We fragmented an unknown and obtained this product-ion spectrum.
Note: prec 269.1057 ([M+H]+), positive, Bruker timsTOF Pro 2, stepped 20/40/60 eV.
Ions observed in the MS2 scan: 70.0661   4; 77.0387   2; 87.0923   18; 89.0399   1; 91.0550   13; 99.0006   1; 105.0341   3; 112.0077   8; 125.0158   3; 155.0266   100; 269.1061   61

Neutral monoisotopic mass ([M+H]+): 269.1057 - 1.0073 = 268.0984 Da
Mass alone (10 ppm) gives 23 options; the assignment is C13H17ClN2O2, error +2.1 ppm, RDBE 6.
Major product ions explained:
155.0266 C8H8ClO+, loss of C5H10N2O
112.0077 C6H5Cl+, loss of C7H13N2O2
105.0341 C7H5O+, loss of C6H13ClN2O
91.0550 C7H7+, loss of C6H11ClN2O2; benzyl/tropylium
87.0923 C4H11N2+, loss of C9H7ClO2
70.0661 C4H8N+, loss of C9H10ClNO2; pyrrolinium (proline/pyrrolidine immonium)
These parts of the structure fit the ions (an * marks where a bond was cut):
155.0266 *Cc1ccc(OC)cc1Cl
112.0077 *c1ccc(*)c(Cl)c1
105.0341 *c1ccc(OC)cc1*
87.0923 *N1CCC(N)C1
The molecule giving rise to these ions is COc1ccc(CC(=O)N2CCC(N)C2)c(Cl)c1 (C13H17ClN2O2).
